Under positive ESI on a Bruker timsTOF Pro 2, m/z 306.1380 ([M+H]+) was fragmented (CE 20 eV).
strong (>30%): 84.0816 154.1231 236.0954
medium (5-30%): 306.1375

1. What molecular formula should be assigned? C16H20ClN3O
2. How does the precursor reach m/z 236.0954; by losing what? C4H6O
3. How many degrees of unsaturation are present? 8
4. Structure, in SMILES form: CCCC(=O)N1CCC(Nc2cccc(Cl)c2C#N)CC1
